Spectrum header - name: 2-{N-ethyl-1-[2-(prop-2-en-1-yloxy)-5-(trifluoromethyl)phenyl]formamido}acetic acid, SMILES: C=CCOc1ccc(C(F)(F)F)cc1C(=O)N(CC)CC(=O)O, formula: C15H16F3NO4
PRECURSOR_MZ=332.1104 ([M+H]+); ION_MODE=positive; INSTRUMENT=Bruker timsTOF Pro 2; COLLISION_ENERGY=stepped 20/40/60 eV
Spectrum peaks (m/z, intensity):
• 229.0483 <1000>
• 201.0308 <378>
• 165.0518 <97>
• 189.0172 <80>
• 144.1025 <76>
• 133.0459 <75>
• 173.0583 <55>
• 153.0520 <54>
• 161.0216 <46>
• 145.0266 <38>
• 173.0221 <37>
Ion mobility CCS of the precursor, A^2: 170.3
